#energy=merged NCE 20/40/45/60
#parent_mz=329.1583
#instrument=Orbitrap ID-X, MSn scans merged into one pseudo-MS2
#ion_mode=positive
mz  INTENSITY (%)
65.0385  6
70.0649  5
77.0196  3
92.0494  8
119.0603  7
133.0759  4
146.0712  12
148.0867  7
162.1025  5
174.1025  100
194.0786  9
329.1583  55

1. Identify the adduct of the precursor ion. [M+H]+
2. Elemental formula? C15H19F3N4O
3. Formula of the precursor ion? C15H20F3N4O+
4. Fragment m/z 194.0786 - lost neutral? C7H9N3
5. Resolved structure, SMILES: CN(C(=O)CCC(F)(F)F)C1CN(c2cc3c(nn2)CCC3)C1
